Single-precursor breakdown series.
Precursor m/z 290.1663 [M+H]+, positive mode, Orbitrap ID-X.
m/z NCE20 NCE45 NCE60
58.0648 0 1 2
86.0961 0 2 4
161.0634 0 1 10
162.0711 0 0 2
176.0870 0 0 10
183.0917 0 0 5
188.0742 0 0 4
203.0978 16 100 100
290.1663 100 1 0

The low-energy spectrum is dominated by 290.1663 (C16H21FN3O+), the high-energy spectrum by 203.0978 (C12H12FN2+).
Q: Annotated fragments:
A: 203.0978 C12H12FN2+
Q: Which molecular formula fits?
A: C16H20FN3O
Q: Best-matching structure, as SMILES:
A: CCN(C)C(=O)C(C)Nc1cc(C)nc2ccc(F)cc12
